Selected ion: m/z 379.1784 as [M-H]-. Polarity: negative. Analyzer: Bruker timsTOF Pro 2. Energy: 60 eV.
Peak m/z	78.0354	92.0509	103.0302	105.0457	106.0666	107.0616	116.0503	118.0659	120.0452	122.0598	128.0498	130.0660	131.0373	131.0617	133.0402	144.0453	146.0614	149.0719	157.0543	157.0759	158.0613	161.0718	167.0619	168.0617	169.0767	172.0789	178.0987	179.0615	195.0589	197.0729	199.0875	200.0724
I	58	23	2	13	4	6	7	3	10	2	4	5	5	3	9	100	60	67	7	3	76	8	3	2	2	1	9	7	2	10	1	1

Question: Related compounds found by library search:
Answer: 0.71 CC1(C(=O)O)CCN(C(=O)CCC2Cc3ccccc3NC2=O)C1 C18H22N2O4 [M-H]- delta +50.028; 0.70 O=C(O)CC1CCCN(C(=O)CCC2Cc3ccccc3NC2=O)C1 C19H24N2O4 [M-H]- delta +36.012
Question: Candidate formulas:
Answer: C14H29F4N2O3P (+1.3 ppm), C21H24N4O3 (+2.2 ppm), C15H26F2N4O5 (-3.8 ppm), C14H29N4O6P (+8.4 ppm); 69 CHNOPSFCl formulas within 10 ppm
Question: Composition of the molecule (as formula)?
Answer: C21H24N4O3
Question: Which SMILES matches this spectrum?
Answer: O=C(CCC1Cc2ccccc2NC1=O)NCCC(=O)NCc1ccncc1
Question: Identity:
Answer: 3-[3-(2-oxo-1,2,3,4-tetrahydroquinolin-3-yl)propanamido]-N-[(pyridin-4-yl)methyl]propanamide
